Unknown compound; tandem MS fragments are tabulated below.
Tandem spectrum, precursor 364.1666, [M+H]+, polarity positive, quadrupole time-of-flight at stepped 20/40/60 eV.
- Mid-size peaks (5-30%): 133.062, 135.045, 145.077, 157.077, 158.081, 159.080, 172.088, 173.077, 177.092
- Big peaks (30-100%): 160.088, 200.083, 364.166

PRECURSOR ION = C21H22N3O3+
FRAGMENTS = 200.083 C11H10N3O+; 177.092 C11H13O2+; 172.088 C10H10N3+; 160.088 C9H10N3+; 135.045 C8H7O2+
FORMULA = C21H21N3O3
SMILES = CC1(C)Cc2cccc(OCC(=O)Nc3ccc(-n4cccn4)cc3)c2O1
